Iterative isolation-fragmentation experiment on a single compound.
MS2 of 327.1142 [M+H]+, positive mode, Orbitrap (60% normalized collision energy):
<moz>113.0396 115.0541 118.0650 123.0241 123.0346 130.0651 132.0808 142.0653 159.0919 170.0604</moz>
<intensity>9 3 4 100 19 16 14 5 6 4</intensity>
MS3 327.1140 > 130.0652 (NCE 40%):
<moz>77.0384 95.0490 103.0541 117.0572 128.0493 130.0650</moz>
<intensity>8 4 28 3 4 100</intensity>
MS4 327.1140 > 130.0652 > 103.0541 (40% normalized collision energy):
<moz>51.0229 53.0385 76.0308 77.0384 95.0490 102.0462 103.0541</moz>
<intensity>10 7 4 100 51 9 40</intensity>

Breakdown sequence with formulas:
C18H16FN2O3+ -(C9H8FNO3)-> C9H8N+ -(CHN)-> C8H7+
Anyone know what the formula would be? C18H15FN2O3. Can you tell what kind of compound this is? Benzenoids > Benzene and substituted derivatives > Benzoic acids and derivatives. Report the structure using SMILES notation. O=C(NC(Cc1c[nH]c2ccccc12)C(=O)O)c1ccc(F)cc1. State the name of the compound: 2-[(4-fluorobenzoyl)amino]-3-(1H-indol-3-yl)propanoic acid.
